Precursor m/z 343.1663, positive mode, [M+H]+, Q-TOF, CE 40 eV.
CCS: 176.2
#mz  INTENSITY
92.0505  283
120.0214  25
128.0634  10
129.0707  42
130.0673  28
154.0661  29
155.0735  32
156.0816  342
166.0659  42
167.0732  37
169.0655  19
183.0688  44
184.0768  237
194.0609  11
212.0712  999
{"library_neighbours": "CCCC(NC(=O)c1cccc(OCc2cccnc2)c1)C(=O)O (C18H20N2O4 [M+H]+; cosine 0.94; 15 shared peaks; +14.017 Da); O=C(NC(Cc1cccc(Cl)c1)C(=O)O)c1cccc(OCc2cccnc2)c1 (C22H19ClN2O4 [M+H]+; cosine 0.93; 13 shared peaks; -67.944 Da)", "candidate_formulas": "C12H22N8O2S (+1.1 ppm), C19H22N2O4 (+3.1 ppm), C19H23ClN4 (-6.1 ppm); 55 CHNOPSFCl formulas within 10 ppm", "formula": "C19H22N2O4", "fragments": "212.0712 C13H10NO2+, 184.0768 C12H10NO+, 183.0688 C12H9NO+, 156.0816 C11H10N+, 92.0505 C6H6N+", "name": "methyl 2-methyl-2-({3-[(pyridin-3-yl)methoxy]phenyl}formamido)butanoate", "smiles": "CCC(C)(NC(=O)c1cccc(OCc2cccnc2)c1)C(=O)OC"}
